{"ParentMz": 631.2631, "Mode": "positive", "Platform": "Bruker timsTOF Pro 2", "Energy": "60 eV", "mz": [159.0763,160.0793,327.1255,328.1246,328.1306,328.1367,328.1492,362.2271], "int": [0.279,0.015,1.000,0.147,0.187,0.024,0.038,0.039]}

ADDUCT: [2M+Na]+
FORMULA: C15H20N4OS
GROUPS: thiazole
SMILES: CC1CCc2c(sc(=O)n2Cc2nnc(C3CC3)n2C)C1
NAME: 3-[(5-cyclopropyl-4-methyl-4H-1,2,4-triazol-3-yl)methyl]-6-methyl-2,3,4,5,6,7-hexahydro-1,3-benzothiazol-2-one
